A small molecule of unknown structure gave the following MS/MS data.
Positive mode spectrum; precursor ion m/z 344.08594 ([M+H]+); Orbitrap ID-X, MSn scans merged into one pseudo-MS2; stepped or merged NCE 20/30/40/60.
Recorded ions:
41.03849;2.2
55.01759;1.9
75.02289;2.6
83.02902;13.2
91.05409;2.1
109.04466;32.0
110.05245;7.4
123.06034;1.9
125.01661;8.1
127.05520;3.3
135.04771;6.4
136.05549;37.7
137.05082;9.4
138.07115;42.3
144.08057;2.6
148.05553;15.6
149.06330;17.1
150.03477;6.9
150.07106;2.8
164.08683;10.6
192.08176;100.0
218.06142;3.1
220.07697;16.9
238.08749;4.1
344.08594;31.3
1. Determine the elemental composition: C17H14FN3O2S
2. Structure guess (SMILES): Cc1ccc(N2CC(c3nc(-c4cccs4)no3)CC2=O)cc1F
